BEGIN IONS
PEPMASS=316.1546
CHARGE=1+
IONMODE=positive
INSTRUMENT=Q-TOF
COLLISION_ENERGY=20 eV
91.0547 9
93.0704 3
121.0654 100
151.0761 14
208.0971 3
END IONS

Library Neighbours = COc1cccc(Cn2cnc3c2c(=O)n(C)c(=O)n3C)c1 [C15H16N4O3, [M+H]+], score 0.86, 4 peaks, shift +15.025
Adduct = [M+H]+
Neutral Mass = 315.1471
Candidate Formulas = C18H21NO4 (+0.8 ppm), C16H23F2NOS (+1.5 ppm), C8H20ClF2N9 (-7.9 ppm), C13H27F2NOS2 (-9.2 ppm); 36 CHNOPSFCl formulas within 10 ppm
Formula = C18H21NO4
Fragments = 151.0761 C9H11O2+; 121.0654 C8H9O+; 93.0704 C7H9+; 91.0547 C7H7+
Diagnostic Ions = 91.0547 = benzyl/tropylium
Name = 2-(2-methoxy-4-methylphenoxy)-N-[(2-methoxyphenyl)methyl]acetamide
Smiles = COc1ccccc1CNC(=O)COc1ccc(C)cc1OC
